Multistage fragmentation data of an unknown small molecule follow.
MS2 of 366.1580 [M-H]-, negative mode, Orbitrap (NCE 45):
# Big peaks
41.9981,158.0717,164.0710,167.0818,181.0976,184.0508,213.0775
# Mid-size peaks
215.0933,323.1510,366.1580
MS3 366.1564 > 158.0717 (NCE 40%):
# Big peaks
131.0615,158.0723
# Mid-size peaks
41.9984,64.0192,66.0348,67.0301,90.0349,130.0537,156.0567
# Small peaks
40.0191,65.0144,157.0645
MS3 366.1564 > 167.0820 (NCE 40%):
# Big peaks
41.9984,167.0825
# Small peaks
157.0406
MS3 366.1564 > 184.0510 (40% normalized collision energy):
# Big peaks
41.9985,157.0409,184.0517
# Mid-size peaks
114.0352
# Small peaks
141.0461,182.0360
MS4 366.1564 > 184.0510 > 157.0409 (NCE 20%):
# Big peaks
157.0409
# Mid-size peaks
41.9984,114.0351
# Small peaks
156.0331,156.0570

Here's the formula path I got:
C19H20N5O3- -(C10H12N2O3)-> C9H8N3-
C19H20N5O3- -(C11H9N3O)-> C8H11N2O2-
C19H20N5O3- -(C9H14N2O2)-> C10H6N3O- -(CHN)-> C9H5N2O-
Molecular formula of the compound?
C19H21N5O3
Compound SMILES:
O=C(CN1C(=O)NC2(CCCCC2)C1=O)Nc1cccc(-c2cn[nH]c2)c1
